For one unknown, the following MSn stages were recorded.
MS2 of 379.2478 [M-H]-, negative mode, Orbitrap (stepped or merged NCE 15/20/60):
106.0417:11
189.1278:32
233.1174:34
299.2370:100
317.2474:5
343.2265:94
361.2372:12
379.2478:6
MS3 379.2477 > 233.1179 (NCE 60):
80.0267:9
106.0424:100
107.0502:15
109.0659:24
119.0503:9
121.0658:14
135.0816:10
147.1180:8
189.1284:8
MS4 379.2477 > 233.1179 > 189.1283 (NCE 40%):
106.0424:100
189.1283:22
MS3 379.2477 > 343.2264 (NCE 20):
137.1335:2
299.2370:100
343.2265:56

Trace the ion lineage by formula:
C22H35O5- -(C8H18O2)-> C14H17O3- -(CO2)-> C13H17O-
C22H35O5- -(H4O2)-> C22H31O3-
FORMULA: C22H36O5
CLASS: Fatty Acyls / Fatty acids and conjugates
SMILES: CCCCC(C)CC(O)C=CC1C(O)CC(=O)C1CCCCC=CC(=O)O
NAME: Limaprost
